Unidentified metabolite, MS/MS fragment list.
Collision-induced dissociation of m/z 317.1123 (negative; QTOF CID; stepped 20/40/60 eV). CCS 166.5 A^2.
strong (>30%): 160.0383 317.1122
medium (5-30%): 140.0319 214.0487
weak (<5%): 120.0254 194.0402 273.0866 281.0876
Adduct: [M-H]-
Formula: C14H17F3N2O3
Rdbe: 6
Name: 2-[(3R,4S)-3,4-dihydroxypyrrolidin-1-yl]-N-[2-(trifluoromethyl)phenyl]propanamide
Smiles: CC(C(=O)Nc1ccccc1C(F)(F)F)N1CC(O)C(O)C1
